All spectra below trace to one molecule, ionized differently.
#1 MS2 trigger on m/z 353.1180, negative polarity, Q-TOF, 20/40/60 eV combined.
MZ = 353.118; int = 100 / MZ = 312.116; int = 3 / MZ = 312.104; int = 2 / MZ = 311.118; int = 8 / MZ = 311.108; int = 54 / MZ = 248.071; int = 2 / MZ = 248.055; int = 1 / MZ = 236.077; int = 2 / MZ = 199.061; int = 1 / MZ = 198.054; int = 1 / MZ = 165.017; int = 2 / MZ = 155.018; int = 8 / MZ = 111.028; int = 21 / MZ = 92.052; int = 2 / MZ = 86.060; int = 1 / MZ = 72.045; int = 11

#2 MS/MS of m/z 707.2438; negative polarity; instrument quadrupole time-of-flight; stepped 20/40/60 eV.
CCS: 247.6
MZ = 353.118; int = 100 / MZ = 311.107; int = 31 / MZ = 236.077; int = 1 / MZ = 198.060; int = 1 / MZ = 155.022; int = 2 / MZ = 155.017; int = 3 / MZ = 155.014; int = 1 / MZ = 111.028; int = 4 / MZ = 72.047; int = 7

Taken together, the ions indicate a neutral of 354.1253 from 353.1180 as [M-H]-, 354.1255 from 707.2438 as [2M-H]-.
Formula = C16H22N2O5S
Fragments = from the [2M-H]- precursor, 353.118 C16H21N2O5S-, 111.028 C6H7S-, 72.047 C3H6NO-
Smiles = CC(=O)N(CC(=O)O)CC1CN(C(=O)c2cc(C)c(C)s2)CCO1
